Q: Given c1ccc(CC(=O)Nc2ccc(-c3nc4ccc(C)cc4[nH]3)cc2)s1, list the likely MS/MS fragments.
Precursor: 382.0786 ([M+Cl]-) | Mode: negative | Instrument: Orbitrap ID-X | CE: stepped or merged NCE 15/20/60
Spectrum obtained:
> 30 %	221.0950 [C14H11N3-] 346.1003 [C20H16N3OS-]
5–30 %	222.1021 [C14H12N3-] 248.0822 [C15H10N3O-]
